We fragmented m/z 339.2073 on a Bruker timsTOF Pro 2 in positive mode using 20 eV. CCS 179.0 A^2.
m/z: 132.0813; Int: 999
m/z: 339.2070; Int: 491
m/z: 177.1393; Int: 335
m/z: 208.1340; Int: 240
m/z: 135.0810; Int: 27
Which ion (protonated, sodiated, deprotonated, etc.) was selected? [M+H]+
Candidate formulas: C21H26N2O2 (+1.8 ppm), C19H31O3P (-3.1 ppm), C15H28F2N2O4 (-5.0 ppm), C15H31ClN2O4 (+8.2 ppm); 29 CHNOPSFCl formulas within 10 ppm
Top-ranked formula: C21H26N2O2
Structure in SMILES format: c1cc(C)c(OC)cc1CC(=O)N(CC)C1CCCc2cccnc21
Substance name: N-ethyl-2-(3-methoxy-4-methylphenyl)-N-(5,6,7,8-tetrahydroquinolin-8-yl)acetamide
